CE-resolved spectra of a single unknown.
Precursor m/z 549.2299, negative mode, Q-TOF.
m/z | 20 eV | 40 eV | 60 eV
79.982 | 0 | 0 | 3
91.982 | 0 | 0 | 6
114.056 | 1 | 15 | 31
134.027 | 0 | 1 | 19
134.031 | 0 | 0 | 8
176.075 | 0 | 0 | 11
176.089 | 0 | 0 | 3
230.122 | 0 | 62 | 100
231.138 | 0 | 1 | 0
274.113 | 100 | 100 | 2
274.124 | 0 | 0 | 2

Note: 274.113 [C12H20NO4S-] is the top peak at low CE, replaced by 230.122 [C11H20NO2S-] once the energy is high.
Note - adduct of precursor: [2M-H]-
MS2 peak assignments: 274.113 C12H20NO4S-, 230.122 C11H20NO2S-, 176.075 C7H14NO2S-, 134.027 C4H8NO2S-, 114.056 C5H8NO2-
Formula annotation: C12H21NO4S
Structural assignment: O=C(O)C1CCN(S(=O)(=O)CC2CCCCC2)C1
